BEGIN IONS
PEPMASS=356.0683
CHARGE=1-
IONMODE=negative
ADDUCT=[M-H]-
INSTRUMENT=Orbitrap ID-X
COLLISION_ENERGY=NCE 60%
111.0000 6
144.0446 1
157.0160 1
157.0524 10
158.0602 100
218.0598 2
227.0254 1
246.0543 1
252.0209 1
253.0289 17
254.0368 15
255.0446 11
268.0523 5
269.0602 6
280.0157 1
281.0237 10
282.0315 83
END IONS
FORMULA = C19H16ClNO4
CLASS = Organoheterocyclic compounds > Indoles and derivatives > Benzoylindoles
NAME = indomethacin
SMILES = COc1ccc2c(c1)c(CC(=O)O)c(C)n2C(=O)c1ccc(Cl)cc1
REPORTED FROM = Penicillium purpurogenum, Penicillium chrysogenum
